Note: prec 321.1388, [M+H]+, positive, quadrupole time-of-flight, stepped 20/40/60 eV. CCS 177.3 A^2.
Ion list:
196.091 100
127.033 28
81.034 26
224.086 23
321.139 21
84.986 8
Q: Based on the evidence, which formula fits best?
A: C15H20N4O2S
Q: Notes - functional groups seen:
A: amide; pyrrolidine; furan
Q: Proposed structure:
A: n1nc(N2CCCC2C(=O)NCc2ccco2)sc1C(C)C
Q: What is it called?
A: N-[(furan-2-yl)methyl]-1-[5-(propan-2-yl)-1,3,4-thiadiazol-2-yl]pyrrolidine-2-carboxamide
